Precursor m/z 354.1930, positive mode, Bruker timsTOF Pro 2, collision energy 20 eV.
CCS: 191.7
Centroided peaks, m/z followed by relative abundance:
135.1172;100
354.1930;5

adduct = [M+H]+
candidate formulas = C19H23N5O2 (+1.6 ppm), C16H24FN5O3 (-1.7 ppm), C14H23F4N5O (+5.2 ppm), C16H29F2NO3S (+6.0 ppm), C12H28N5O5P (+8.3 ppm); 35 CHNOPSFCl formulas within 10 ppm
formula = C19H23N5O2
fragments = 135.1172 C10H15+
smiles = O=C(Cn1nnn(-c2ccccc2)c1=O)NC12CC3CC(CC(C3)C1)C2
